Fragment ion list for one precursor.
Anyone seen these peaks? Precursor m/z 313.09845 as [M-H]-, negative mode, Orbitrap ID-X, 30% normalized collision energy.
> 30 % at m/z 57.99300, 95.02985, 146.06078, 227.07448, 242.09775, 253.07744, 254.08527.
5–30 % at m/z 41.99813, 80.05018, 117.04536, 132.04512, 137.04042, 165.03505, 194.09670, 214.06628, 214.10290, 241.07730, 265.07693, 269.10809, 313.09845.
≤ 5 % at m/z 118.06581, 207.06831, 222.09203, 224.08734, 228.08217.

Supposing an [M-H]- ion, M works out to 313.09845 + 1.0073 = 314.1057 Da.
Exam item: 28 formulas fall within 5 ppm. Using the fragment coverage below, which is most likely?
C11H16FN6O2P +0.3 ppm, 88%
C10H12F2N8O2 +1.9 ppm, 87%
C12H18N4O4S +2.7 ppm, 76%
C17H15FN2O3 -3.0 ppm, 100%
C8H17F2N6O3P -3.4 ppm, 96%
Fragment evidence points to C17H15FN2O3; deviation -3.0 ppm, 11 rings plus double bonds.
Sub-formulas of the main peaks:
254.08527 C15H11FN2O-, loss of C2H3O2
253.07744 C15H10FN2O-, loss of C2H4O2
242.09775 C15H13FNO-, loss of C2HNO2
95.02985 C6H4F-, loss of C11H10N2O3
57.99300 CNO2-, loss of C16H14FNO
All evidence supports C17H15FN2O3 with the connectivity Cn1cc(C=CC(=O)c2cccc(F)c2)cc1C=CC(=O)NO.
